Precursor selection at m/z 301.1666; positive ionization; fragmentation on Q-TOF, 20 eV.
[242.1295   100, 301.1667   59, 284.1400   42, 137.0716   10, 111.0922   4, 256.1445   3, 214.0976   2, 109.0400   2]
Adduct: [M+H]+
Neutral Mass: 300.1586
Formula: C16H20N4O2
Smiles: CCn1nc(C)cc1C(=O)Nc1ccc(CCC(N)=O)cc1
